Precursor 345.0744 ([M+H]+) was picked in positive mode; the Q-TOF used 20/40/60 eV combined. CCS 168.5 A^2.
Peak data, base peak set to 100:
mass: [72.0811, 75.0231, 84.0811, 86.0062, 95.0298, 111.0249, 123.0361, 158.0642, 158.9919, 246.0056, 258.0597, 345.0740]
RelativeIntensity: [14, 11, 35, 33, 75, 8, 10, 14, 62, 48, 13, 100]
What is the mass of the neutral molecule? 344.0665. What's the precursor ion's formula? C14H18FN2O3S2+. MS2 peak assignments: 246.0056 C9H9FNO2S2+; 158.9919 C6H4FO2S+; 95.0298 C6H4F+; 86.0062 C3H4NS+; 84.0811 C5H10N+; 75.0231 C6H3+; 72.0811 C4H10N+. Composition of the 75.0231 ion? C6H3+. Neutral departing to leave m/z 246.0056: C5H9NO. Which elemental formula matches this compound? C14H17FN2O3S2. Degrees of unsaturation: 7. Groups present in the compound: amide, sulfonamide, thioether, benzene ring, pyrrolidine, aryl fluoride. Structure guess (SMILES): O=C(C1CSCN1S(=O)(=O)c1ccccc1F)N1CCCC1.
